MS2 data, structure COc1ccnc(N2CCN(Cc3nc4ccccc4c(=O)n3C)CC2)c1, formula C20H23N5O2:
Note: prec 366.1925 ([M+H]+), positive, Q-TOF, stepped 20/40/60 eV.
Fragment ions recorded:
HIGH: m/z 366.193 [C20H24N5O2+], 206.129 [C11H16N3O+], 177.103 [C10H13N2O+], 151.087 [C8H11N2O+]
MID: m/z 149.071 [C8H9N2O+], 125.071 [C6H9N2O+], 108.045 [C6H6NO+], 82.066 [C5H8N+]
